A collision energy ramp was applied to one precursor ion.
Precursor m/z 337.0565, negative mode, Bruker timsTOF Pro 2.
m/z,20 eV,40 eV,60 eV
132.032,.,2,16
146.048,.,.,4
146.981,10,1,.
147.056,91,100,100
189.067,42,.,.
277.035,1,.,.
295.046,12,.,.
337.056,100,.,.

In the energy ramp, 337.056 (C16H12ClF2N2O2-) starts as the base peak and 147.056 (C8H7N2O-) ends as it.
Adduct: [M-H]-
Fragments: 295.046 C14H10ClF2N2O-, 189.067 C10H9N2O2-, 147.056 C8H7N2O-, 146.981 C6H2ClF2-
Formula: C16H13ClF2N2O2
Name: 2-chloro-N-(2-acetamido-5-methylphenyl)-4,5-difluorobenzamide
Smiles: CC(=O)Nc1ccc(C)cc1NC(=O)c1cc(F)c(F)cc1Cl
